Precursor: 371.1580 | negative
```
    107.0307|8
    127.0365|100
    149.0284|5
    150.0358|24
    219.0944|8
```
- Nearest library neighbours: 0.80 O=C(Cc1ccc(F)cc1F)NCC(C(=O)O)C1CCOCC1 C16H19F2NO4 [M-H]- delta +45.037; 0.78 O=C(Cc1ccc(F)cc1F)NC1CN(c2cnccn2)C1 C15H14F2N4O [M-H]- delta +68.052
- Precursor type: [M-H]-
- Uncharged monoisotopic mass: 372.1649
- Formulas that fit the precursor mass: C21H22F2N2O2 (+0.9 ppm), C10H25ClN8O5 (+4.4 ppm), C16H31ClFO4P (+5.4 ppm), C12H26ClFN6O4 (-9.5 ppm); 82 CHNOPSFCl formulas within 10 ppm
- Chemical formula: C21H22F2N2O2
- Which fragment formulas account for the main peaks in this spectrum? 150.0358 C8H5FNO-, 127.0365 C7H5F2-, 107.0307 C7H4F-
- Functional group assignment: amide, benzene ring, pyrrolidine, aryl fluoride
- Annotated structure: O=C(Cc1cccc(F)c1F)NC1CCN(C(=O)CCc2ccccc2)C1
- MS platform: Bruker timsTOF Pro 2
- CE: 40 eV
- Collision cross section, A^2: 193.2
